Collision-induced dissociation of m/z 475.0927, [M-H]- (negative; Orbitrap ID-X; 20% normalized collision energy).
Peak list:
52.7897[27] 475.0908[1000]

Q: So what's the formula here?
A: C18H22F2N4O5S2
